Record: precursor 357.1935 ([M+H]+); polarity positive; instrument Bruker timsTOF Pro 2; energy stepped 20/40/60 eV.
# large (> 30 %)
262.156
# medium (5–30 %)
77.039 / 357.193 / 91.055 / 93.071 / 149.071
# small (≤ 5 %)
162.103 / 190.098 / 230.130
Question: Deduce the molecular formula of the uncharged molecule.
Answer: C19H24N4O3
Question: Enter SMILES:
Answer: CCc1nnc(C)cc1C(=O)N1CC(OC)CC1COc1cccnc1
